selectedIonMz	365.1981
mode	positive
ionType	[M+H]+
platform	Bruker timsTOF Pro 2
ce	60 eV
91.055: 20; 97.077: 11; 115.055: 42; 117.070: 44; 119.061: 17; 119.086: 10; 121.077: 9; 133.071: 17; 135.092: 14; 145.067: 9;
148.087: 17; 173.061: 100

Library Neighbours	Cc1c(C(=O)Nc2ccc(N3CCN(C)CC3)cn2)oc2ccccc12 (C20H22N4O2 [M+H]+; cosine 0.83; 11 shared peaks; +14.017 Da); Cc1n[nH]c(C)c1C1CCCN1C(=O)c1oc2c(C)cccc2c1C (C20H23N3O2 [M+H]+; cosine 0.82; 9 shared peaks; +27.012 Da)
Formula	C21H24N4O2
Groups	amide, tertiary amine, benzene ring, pyridine, piperazine, furan
Smiles	Cc1c(C(=O)Nc2ccc(N3CCN(C)CC3)cn2)oc2c(C)cccc12
